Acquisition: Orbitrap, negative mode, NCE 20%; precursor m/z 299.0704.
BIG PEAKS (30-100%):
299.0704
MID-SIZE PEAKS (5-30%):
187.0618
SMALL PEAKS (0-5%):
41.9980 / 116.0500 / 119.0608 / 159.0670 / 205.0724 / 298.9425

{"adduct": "[M-H]-", "neutral_mass": "300.0778", "candidate_formulas": "C11H18ClFO6 (+0.3 ppm), C15H13ClN4O (-0.4 ppm), C12H16N2O5S (-1.1 ppm), C12H19ClF2O2S (+4.8 ppm); 29 CHNOPSFCl formulas within 5 ppm", "formula": "C15H13ClN4O", "smiles": "c12ccc(CNC(=O)c3cccc(Cl)c3)cc1nnn2C", "name": "3-CHLORO-N-[(1-METHYL-1H-1,2,3-BENZOTRIAZOL-5-YL)METHYL]BENZAMIDE"}
